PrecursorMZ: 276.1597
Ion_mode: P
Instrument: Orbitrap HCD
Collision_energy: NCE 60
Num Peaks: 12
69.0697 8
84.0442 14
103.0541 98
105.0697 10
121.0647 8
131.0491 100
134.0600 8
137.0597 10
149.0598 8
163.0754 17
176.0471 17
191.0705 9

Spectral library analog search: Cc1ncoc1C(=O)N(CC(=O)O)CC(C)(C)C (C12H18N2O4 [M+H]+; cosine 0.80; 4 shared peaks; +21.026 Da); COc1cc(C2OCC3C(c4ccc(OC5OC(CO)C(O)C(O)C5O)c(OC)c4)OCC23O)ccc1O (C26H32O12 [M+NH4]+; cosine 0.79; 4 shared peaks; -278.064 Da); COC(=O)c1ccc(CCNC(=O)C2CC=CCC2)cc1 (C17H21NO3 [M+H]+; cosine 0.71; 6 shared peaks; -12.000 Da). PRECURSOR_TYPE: [M+H]+. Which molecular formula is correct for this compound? C16H21NO3. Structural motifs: lactam, methoxy, benzene ring. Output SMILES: COc1ccc(C2CNC(=O)C2)cc1OC1CCCC1. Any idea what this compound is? Rolipram.
